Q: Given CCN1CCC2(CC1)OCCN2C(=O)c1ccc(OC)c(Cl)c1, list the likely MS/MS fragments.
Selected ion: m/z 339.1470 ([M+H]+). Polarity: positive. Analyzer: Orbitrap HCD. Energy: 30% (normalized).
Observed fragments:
LARGE, above 30% of base peak: 212.0473. MEDIUM, 5-30%: 58.0650 169.0052. SMALL, below 5%: 282.0895 339.1472.
